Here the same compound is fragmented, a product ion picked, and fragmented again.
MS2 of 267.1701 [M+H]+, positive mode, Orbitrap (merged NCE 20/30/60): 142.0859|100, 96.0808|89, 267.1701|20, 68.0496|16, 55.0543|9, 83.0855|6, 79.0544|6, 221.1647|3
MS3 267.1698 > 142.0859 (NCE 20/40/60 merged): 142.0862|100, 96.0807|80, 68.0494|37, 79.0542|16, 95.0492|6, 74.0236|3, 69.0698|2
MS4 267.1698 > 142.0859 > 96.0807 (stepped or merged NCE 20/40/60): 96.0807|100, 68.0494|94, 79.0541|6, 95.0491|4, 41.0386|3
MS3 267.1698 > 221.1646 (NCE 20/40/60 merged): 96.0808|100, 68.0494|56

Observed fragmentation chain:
C14H23N2O3+ -(C7H11NO)-> C7H12NO2+ -(CH2O2)-> C6H10N+
C14H23N2O3+ -(CH2O2)-> C13H21N2O+
Formula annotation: C14H22N2O3. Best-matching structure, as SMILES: O=C(O)C1C2CCC(C2)N1C(=O)NC1CCCCC1.
